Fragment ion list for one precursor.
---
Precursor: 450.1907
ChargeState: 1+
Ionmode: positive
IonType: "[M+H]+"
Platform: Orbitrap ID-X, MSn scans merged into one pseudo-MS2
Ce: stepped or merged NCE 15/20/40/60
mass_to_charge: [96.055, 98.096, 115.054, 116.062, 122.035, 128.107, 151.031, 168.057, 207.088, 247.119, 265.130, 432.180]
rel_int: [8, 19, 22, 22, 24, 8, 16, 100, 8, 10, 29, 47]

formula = C21H28ClN5O4
smiles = CC1CN(C(=O)Cn2cc(NC(=O)NCC(C)(O)c3cccc(Cl)c3)cn2)CC(C)O1
